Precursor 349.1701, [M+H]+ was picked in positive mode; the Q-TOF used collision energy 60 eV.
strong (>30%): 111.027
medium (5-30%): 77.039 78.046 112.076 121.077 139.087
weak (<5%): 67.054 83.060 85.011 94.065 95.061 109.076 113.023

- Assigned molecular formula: C17H24N4O2S
- Which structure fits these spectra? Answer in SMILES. Cc1cnn(CC2CN(CC(=O)NCc3ccc(C)s3)CCO2)c1
- Name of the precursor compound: 2-{2-[(4-methyl-1H-pyrazol-1-yl)methyl]morpholin-4-yl}-N-[(5-methylthiophen-2-yl)methyl]acetamide
